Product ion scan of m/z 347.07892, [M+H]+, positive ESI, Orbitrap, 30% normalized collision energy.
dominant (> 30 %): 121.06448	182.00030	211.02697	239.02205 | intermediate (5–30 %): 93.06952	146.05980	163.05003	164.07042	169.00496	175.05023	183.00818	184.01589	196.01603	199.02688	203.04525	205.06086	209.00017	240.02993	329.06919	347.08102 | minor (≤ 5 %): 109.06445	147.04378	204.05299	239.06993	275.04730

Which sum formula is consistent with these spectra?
C17H15ClN2O4
Product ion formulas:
239.02205 C10H8ClN2O3+; 211.02697 C9H8ClN2O2+; 199.02688 C8H8ClN2O2+; 182.00030 C8H5ClNO2+; 121.06448 C8H9O+
Elucidated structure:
c1cc(C)ccc1OCC(=O)NN=Cc1cc2c(cc1Cl)OCO2
